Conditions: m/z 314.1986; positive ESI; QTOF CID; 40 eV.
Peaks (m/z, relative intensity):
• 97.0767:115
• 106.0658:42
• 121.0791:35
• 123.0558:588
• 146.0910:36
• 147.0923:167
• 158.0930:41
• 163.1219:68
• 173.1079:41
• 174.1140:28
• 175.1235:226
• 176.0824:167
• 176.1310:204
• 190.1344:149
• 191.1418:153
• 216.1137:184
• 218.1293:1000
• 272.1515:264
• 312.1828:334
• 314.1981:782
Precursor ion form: [M+H]+. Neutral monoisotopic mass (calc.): 313.1903. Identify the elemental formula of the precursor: C17H24N5O+. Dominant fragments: 272.1515 C14H18N5O+; 218.1293 C12H16N3O+; 216.1137 C12H14N3O+; 176.1310 C11H16N2+; 176.0824 C9H10N3O+; 175.1235 C11H15N2+; 147.0923 C9H11N2+; 123.0558 C6H7N2O+. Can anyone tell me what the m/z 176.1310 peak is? C11H16N2+. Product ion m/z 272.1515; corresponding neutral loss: C3H6. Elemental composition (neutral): C17H23N5O. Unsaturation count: 9. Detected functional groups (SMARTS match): amide; aniline nitrogen; pyridine; pyrrolidine; pyrazole. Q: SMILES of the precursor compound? Cc1cc(CNC(=O)c2cc(C)nn2C)cc(N2CCCC2)n1.
